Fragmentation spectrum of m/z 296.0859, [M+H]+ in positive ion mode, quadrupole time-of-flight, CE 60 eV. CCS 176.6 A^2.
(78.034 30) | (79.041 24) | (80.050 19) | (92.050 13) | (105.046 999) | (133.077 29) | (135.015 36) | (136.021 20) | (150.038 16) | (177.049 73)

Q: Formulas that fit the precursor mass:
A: C16H13N3OS (+2.3 ppm), C13H11F6N (-3.2 ppm), C18H11F2NO (-7.6 ppm), C16H10FN3O2 (+9.9 ppm); 43 CHNOPSFCl formulas within 10 ppm
Q: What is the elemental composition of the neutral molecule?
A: C16H13N3OS
Q: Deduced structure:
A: Cc1nc(-c2ccncc2)sc1C(=O)Nc1ccccc1
